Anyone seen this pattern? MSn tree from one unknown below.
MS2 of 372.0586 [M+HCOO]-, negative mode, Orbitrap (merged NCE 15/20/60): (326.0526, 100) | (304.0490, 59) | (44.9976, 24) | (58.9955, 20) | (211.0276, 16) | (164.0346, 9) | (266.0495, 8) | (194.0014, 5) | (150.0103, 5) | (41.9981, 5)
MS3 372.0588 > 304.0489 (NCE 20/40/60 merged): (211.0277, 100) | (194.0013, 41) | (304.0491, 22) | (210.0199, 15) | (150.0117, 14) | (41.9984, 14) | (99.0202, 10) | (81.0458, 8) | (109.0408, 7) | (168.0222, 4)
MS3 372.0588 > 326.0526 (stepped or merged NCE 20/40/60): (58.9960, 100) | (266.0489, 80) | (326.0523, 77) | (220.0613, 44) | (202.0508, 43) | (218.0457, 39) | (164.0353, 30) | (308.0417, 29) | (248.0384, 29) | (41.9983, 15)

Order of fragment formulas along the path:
C15H18NO6S2- -(CH2O2)-> C14H16NO4S2-
Molecular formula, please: C14H17NO4S2
Enter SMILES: C(NC(=O)c1ccc2c(c1)OCO2)C1(O)CSCCSC1
